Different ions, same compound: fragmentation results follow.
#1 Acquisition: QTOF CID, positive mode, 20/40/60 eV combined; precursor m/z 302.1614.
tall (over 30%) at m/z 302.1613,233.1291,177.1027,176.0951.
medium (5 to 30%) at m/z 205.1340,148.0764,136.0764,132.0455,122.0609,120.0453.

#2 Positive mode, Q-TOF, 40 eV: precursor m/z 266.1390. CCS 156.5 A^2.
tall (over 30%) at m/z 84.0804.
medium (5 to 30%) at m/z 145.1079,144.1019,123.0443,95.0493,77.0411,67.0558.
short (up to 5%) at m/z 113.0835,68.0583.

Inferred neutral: 301.1541 from 302.1614 as [M+H]+; 301.1529 from 266.1390 as [M+H-2H2O]+
formula: C15H19N5O2
fragments: from the [M+H-2H2O]+ precursor, 113.0835 C4H9N4+; 95.0493 C4H5N3+; 84.0804 C5H10N+; 67.0558 C5H7+
smiles: CC(C(=O)N1CCN(c2ccccc2O)CC1)n1cncn1
